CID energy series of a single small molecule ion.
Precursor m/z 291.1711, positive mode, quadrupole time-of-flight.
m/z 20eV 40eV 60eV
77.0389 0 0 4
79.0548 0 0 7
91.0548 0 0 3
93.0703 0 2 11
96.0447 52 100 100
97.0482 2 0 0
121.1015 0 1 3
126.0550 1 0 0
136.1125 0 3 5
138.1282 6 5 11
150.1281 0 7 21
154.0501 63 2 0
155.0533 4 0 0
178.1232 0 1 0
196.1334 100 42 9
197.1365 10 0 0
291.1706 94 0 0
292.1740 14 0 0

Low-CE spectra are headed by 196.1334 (C11H18NO2+); high-CE spectra are headed by 96.0447 (C5H6NO+).
Adduct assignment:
[M+H]+
What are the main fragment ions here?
196.1334 C11H18NO2+, 154.0501 C7H8NO3+, 150.1281 C10H16N+, 138.1282 C9H16N+, 96.0447 C5H6NO+, 93.0703 C7H9+
Give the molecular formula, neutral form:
C16H22N2O3
Best-matching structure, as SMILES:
Cc1cnc(COCC(=O)N2CC3C4CCC(C4)C3C2)o1
